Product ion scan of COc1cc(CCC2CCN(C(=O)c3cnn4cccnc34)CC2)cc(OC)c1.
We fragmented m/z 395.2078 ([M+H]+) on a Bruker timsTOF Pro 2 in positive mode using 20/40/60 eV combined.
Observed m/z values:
mz,intensity,formula
118.0405,7,C6H4N3+
146.0356,100,C7H4N3O+
395.2086,26,C22H27N4O3+
